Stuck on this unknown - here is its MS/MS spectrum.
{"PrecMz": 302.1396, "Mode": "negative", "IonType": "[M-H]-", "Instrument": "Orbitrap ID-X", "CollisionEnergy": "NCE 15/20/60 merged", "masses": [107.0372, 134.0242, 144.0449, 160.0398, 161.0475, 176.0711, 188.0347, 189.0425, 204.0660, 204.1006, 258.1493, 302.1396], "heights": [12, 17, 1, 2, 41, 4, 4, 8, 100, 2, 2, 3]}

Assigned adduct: [M-H]-. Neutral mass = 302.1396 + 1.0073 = 303.1469 Da.
Filtering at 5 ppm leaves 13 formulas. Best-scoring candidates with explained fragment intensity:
C17H21NO4 -0.6 ppm, 99%
C8H23FN5O4P -1.0 ppm, 65%
C10H18FN7O3 +4.5 ppm, 95%
Chosen: C17H21NO4. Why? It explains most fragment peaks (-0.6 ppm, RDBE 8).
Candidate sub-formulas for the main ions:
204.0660 C11H10NO3-, loss of C6H10O
189.0425 C10H7NO3-, loss of C7H13O
188.0347 C10H6NO3-, loss of C7H14O
176.0711 C10H10NO2-, loss of C7H10O2
161.0475 C9H7NO2-, loss of C8H13O2
134.0242 C7H4NO2-, loss of C10H16O2
107.0372 C6H5NO-, loss of C11H15O3
The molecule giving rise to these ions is C(=O)(Nc1ccc(OC)cc1)C1CC(=O)OC12CCCCC2 (C17H21NO4).
